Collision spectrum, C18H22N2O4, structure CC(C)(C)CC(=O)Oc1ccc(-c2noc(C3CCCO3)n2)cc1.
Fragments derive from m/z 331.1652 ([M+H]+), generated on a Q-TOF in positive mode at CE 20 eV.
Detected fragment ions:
{"peakList": [[71.0491, 100, "C4H7O+"], [135.0555, 8, "C7H7N2O+"], [233.1290, 30, "C13H17N2O2+"], [331.1654, 2, "C18H23N2O4+"]]}
